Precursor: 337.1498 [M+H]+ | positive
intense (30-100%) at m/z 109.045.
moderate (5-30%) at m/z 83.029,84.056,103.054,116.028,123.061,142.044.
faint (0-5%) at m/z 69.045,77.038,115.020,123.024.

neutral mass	336.1420
formula	C16H21FN4OS
diagnostic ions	109.045 = fluorobenzyl
smiles	c1nnc(SC(C)C(=O)NCC(C)(C)c2ccccc2F)n1C
instrument	Bruker timsTOF Pro 2
collision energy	60 eV
ccs	178.5
